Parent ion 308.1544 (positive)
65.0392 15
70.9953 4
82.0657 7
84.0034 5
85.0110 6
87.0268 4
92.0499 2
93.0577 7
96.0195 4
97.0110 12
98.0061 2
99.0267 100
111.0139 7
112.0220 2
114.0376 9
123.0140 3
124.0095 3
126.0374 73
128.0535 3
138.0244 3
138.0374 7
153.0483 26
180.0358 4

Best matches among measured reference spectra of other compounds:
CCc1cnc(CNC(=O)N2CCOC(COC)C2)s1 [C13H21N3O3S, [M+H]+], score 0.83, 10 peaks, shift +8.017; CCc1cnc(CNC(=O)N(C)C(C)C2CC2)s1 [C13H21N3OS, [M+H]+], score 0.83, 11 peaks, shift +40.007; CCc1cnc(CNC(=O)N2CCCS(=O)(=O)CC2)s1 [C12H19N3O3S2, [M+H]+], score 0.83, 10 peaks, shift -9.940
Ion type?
[M+H]+
Suggest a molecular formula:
C14H21N5OS
Proposed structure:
CCc1cnc(CN(C)C(=O)c2cn(C(C)(C)C)nn2)s1
Give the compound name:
1-tert-butyl-N-[(5-ethyl-1,3-thiazol-2-yl)methyl]-N-methyl-1H-1,2,3-triazole-4-carboxamide
Instrument:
Bruker timsTOF Pro 2
Which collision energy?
60 eV
CCS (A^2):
177.7
